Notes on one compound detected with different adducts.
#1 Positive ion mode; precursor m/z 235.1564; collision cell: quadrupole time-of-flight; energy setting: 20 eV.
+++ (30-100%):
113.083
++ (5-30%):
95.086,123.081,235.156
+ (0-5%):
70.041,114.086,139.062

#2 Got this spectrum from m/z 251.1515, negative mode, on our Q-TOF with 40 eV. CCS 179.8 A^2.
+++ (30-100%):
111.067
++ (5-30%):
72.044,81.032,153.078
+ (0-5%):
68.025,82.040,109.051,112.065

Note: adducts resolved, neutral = 252.1597 from 235.1564 as [M+H-H2O]+, 252.1588 from 251.1515 as [M-H]-.
FORMULA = C12H20N4O2
FRAGMENTS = from the [M-H]- precursor, 153.078 C6H9N4O-; 111.067 C4H7N4-; 72.044 C3H6NO-
SMILES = CN(Cc1nnc[nH]1)C(=O)CC1(O)CCCCC1
